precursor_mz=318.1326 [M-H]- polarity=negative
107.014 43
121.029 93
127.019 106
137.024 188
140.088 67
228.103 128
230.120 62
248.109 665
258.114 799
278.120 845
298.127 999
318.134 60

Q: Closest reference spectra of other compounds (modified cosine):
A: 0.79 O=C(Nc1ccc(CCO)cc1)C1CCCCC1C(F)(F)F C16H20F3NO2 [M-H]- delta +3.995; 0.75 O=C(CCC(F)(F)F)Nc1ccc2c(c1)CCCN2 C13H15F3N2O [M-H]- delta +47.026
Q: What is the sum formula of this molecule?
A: C15H20F3NO3
Q: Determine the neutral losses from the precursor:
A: FH (hydrogen fluoride) to 298.127
Q: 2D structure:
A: Cc1cc(CO)oc1C(=O)NC1CCCCC1CC(F)(F)F
Q: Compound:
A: 5-(hydroxymethyl)-3-methyl-N-[(1S,2S)-2-(2,2,2-trifluoroethyl)cyclohexyl]furan-2-carboxamide
Q: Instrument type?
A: Bruker timsTOF Pro 2
Q: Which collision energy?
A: 20 eV
Q: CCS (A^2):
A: 174.3
